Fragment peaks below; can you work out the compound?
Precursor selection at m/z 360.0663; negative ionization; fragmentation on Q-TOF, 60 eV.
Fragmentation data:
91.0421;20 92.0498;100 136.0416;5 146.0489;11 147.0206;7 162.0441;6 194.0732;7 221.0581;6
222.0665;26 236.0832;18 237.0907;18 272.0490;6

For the [M-H]- case the neutral comes to 360.0663 + 1.0073 = 361.0736 Da.
Taking C16H15N3O5S from the 118 candidates at 10 ppm (+0.9 ppm error, RDBE 11).
Working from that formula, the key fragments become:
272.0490 C13H10N3O2S-, loss of C3H4O3
146.0489 C8H6N2O-, loss of C8H8NO4S
136.0416 C7H6NO2-, loss of C9H8N2O3S
92.0498 C6H6N-, loss of C10H8N2O5S
Explained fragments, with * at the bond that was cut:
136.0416 *Nc1ccc(C(=O)O)cc1
92.0498 *Nc1ccc(*)cc1
Verdict: Cn1c(=O)n(C)c2cc(S(=O)(=O)Nc3ccc(C(=O)O)cc3)ccc21 (formula C16H15N3O5S).
